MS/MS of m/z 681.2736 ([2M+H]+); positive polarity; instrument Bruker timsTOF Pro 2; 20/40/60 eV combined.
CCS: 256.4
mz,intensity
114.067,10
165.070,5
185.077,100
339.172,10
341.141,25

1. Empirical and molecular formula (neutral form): C18H17FN4O2
2. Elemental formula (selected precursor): C36H35F2N8O4+
3. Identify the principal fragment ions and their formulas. 165.070 C13H9+; 114.067 C4H8N3O+
4. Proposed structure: c1(F)cccc(C(NC(=O)NCc2noc(C)n2)c2ccccc2)c1
